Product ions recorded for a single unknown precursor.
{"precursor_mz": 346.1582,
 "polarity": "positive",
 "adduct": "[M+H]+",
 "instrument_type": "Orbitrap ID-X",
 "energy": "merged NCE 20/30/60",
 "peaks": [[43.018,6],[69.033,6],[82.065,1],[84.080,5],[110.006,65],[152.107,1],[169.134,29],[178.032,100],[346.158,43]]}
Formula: C18H23N3O2S
Smiles: Cc1oc(-c2ccsc2)nc1CN1CCC(N2CCCC2=O)CC1
